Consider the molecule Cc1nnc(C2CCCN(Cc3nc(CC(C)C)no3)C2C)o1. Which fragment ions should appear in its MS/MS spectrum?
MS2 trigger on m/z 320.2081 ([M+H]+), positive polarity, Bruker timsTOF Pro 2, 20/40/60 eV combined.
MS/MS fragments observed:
- 30-100%: 194.1304 [C10H16N3O+]
- 5-30%: 137.0717 [C7H9N2O+],165.1031 [C9H13N2O+],320.2085 [C16H26N5O2+]
- 0-5%: 110.0972 [C7H12N+],125.0717 [C6H9N2O+],153.1039 [C8H13N2O+]
